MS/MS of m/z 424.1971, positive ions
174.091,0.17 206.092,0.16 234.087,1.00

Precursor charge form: [M+H]+. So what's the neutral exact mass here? 423.1907. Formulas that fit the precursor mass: C14H29N7O6S (-0.4 ppm), C14H30Cl2F3N7 (+1.5 ppm), C20H33ClF2NO2P (-1.7 ppm), C22H25N5O4 (-2.0 ppm), C21H33Cl2F2NO (-2.1 ppm); 59 CHNOPSFCl formulas within 5 ppm. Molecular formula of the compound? C22H25N5O4. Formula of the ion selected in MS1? C22H26N5O4+. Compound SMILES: CC(=O)N1CCC(NC(=O)C2CCCCN2C(=O)c2ccc(=O)[nH]n2)c2ccccc21. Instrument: Orbitrap ID-X. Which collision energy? NCE 15%.
